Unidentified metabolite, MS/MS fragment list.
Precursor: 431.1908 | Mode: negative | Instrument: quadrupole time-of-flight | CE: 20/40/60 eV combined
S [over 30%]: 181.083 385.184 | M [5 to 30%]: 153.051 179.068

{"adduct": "[M+HCOO]-", "precursor_ion": "C22H25F2N4O3-", "neutral_losses": "CH2O2 (formic acid from the adduct) to 385.184", "formula": "C21H24F2N4O", "smiles": "O=C(NCC1CCCN1c1cccnn1)C1(c2cc(F)cc(F)c2)CCCC1", "name": "1-(3,5-difluorophenyl)-N-{[1-(pyridazin-3-yl)pyrrolidin-2-yl]methyl}cyclopentane-1-carboxamide"}
